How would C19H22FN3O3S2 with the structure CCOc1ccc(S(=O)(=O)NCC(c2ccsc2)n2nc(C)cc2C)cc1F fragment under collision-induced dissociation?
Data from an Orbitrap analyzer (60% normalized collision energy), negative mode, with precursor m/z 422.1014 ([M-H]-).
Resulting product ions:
strong (>30%): 95.061
medium (5-30%): 82.995 111.024 125.027 157.076 173.978 188.989 191.064 203.017 218.028
weak (<5%): 107.061 126.011
